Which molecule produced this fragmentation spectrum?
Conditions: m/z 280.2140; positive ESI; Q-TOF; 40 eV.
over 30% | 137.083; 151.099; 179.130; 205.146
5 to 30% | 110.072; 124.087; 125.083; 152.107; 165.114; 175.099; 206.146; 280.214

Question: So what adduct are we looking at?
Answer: [M+H]+
Question: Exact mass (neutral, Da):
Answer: 279.2059
Question: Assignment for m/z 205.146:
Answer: C11H17N4+
Question: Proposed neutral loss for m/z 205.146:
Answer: C3H9NO
Question: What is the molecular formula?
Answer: C14H25N5O
Question: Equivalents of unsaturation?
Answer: 5
Question: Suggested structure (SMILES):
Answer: Nc1nc(C)cc(N2CCN(CCOC)C(CC)C2)n1
